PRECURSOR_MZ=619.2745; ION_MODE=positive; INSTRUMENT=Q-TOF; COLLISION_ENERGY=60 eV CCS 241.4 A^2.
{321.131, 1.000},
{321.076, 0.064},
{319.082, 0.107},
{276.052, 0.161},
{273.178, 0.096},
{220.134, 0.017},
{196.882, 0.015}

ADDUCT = [2M+Na]+
NEUTRAL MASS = 298.1430
FORMULA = C16H18N4O2
SMILES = CNc1nc(C)cc(C(=O)N2CC(CO)c3ccccc32)n1
